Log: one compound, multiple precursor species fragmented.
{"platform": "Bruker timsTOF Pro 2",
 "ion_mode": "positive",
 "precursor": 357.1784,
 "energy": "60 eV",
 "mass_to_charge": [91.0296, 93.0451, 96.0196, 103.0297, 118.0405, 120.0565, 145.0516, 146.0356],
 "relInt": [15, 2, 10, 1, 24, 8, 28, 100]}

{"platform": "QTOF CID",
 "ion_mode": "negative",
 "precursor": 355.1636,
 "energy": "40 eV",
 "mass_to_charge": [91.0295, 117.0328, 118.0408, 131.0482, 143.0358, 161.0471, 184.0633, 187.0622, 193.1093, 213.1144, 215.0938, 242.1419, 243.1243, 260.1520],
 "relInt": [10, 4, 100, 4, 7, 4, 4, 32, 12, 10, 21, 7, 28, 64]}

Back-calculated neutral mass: 356.1711 from 357.1784 as [M+H]+, 356.1709 from 355.1636 as [M-H]-.
FORMULA	C16H20N8O2
FRAGMENTS	from the [M-H]- precursor, 260.1520 C13H18N5O-, 243.1243 C13H15N4O-, 215.0938 C11H11N4O-, 187.0622 C9H7N4O-, 118.0408 C6H4N3-
SMILES	c1ccc2ncc(C(=O)NC(CNC(=O)c3c[nH]nn3)C(C)(C)C)n2n1
